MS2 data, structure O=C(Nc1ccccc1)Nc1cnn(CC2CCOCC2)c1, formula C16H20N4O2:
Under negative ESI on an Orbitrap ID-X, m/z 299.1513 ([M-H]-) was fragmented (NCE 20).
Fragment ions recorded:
+++, > 30 % at m/z 92.0499.
++, 5–30 % at m/z 108.0196; 180.1133; 299.1495.
+, ≤ 5 % at m/z 206.0921.
